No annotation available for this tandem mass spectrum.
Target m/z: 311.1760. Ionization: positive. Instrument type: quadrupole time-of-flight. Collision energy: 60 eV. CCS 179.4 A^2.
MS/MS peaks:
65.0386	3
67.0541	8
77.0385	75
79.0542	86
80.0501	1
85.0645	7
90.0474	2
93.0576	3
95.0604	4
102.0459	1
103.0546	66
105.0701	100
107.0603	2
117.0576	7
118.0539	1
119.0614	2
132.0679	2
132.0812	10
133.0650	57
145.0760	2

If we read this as [M+H]+, the neutral should be 311.1760 - 1.0073 = 310.1687 Da.
Got 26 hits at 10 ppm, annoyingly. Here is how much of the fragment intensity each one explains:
C16H23FN2O3 -1.8 ppm, 97%
C19H22N2O2 +1.9 ppm, 96%
C17H27O3P -3.4 ppm, 90%
C12H19FN8O +6.9 ppm, 97%
C16H26N2O2S -8.9 ppm, 96%
Tied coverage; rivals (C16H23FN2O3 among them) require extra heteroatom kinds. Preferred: C19H22N2O2, +1.9 ppm, RDBE 10.
Consistent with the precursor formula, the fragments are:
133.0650 C9H9O+, loss of C10H14N2O
132.0812 C9H10N+, loss of C10H13NO2
117.0576 C8H7N+, loss of C11H16NO2
105.0701 C8H9+, loss of C11H14N2O2
103.0546 C8H7+, loss of C11H16N2O2
85.0645 C5H9O+, loss of C14H14N2O
79.0542 C6H7+, loss of C13H16N2O2
77.0385 C6H5+, loss of C13H18N2O2; phenyl
67.0541 C5H7+, loss of C14H16N2O2
Possible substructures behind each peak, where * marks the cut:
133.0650 *C(=O)c1ccc(CC)cc1
105.0701 *c1ccc(CC)cc1
103.0546 *c1ccc(CC)cc1
85.0645 *CC1CCCO1
Identification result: 4-ethyl-N-[(oxolan-2-yl)methyl]-N-(pyridin-4-yl)benzamide (C19H22N2O2) with SMILES CCc1ccc(C(=O)N(CC2CCCO2)c2ccncc2)cc1.
